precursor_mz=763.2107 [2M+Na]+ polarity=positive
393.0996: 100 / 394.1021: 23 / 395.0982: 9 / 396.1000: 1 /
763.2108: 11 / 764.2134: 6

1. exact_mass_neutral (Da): 370.1100
2. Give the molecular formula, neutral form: C18H18N4O3S
3. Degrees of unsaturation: 12
4. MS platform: Bruker timsTOF Pro 2
5. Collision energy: 20 eV
6. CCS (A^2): 273.2
